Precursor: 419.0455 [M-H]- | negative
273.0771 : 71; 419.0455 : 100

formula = C22H14Cl2N4O
precursor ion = C22H13Cl2N4O-
fragments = 273.0771 C16H9N4O-
rdbe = 17
smiles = O=C(Nc1ccc2[nH]nc(-c3ccc4[nH]ccc4c3)c2c1)c1c(Cl)cccc1Cl
name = MD2-TLR4-IN-1
instrument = Orbitrap ID-X
collision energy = NCE 20%
